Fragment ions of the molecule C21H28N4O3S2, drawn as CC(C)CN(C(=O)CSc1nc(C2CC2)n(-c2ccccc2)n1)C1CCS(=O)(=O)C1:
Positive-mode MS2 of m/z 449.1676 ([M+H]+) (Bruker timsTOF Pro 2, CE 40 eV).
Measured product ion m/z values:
163.033:6 190.090:2[C8H16NO2S+] 202.044:4[C10H8N3S+] 230.075:59[C12H12N3S+] 232.072:3 258.070:100[C13H12N3OS+] 260.067:6 449.166:3[C21H29N4O3S2+]
